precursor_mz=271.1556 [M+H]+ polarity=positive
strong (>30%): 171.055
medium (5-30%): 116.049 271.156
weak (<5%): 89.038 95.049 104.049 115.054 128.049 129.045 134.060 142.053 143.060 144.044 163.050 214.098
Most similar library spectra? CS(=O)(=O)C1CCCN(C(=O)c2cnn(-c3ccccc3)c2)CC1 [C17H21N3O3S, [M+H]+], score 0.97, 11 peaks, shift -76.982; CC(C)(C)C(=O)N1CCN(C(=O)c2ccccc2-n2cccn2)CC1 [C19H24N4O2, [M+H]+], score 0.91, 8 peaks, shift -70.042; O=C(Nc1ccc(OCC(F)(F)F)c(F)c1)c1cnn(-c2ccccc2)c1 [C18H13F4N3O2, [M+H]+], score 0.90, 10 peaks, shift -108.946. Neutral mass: 270.1481. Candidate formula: C15H18N4O. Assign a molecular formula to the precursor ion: C15H19N4O+. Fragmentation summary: 171.055 C10H7N2O+; 143.060 C9H7N2+; 95.049 C6H7O+. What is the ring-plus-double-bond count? 9. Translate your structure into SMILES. CC1CN(C(=O)c2cnn(-c3ccccc3)c2)CCN1. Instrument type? Orbitrap ID-X. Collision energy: merged NCE 20/30/60.
